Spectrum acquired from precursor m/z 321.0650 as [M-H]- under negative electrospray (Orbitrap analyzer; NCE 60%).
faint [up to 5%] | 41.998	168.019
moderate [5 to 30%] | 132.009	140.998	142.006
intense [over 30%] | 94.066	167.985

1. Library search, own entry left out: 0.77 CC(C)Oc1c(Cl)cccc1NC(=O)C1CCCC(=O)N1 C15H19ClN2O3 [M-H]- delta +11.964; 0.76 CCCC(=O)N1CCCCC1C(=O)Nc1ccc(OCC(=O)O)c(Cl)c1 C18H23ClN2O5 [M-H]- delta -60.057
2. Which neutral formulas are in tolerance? C15H15ClN2O4 (+0.8 ppm), C8H21Cl2N4O3P (-1.7 ppm), C13H11FN4O5 (+2.9 ppm), C13H14N4O4S (-4.0 ppm); 42 CHNOPSFCl formulas within 5 ppm
3. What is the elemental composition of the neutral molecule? C15H15ClN2O4
4. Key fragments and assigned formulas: 167.985 C7H3ClNO2-, 142.006 C6H5ClNO-, 94.066 C6H8N-
5. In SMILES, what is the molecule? Cc1cc(C(=O)Nc2ccc(OCC(=O)O)c(Cl)c2)c(C)[nH]1
